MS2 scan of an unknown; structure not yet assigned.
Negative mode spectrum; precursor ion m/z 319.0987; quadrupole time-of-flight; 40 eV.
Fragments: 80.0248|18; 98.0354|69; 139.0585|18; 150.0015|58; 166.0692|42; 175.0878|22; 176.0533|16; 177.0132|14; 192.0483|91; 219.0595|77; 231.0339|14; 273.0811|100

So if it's [M-H]-, the molecule itself is 319.0987 + 1.0073 = 320.1060 Da.
Against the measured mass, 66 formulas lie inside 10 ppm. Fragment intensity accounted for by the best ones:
C13H16N6O2S +1.3 ppm, 81%
C10H17FN6O3S -2.2 ppm, 60%
C11H21N4O3PS -3.8 ppm, 63%
Consensus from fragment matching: C13H16N6O2S (+1.3 ppm error, RDBE 9).
So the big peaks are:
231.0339 C10H7N4OS-, loss of C3H8N2O
219.0595 C11H11N2OS-, loss of C2H4N4O
192.0483 C10H10NOS-, loss of C3H5N5O
177.0132 C8H5N2OS-, loss of C5H10N4O
176.0533 C10H10NS-, loss of C3H5N5O2
166.0692 C9H12NS-, loss of C4H3N5O2
150.0015 C7H4NOS-, loss of C6H11N5O
Here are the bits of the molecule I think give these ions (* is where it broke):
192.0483 *c1sc2c(c1C(N)=O)CCC(C)C2
166.0692 *Nc1sc2c(c1*)CCC(C)C2
Annotated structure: 6-methyl-2-[2-(1H-1,2,3,4-tetrazol-1-yl)acetamido]-4,5,6,7-tetrahydro-1-benzothiophene-3-carboxamide (C13H16N6O2S), CC1CCc2c(sc(NC(=O)Cn3cnnn3)c2C(N)=O)C1
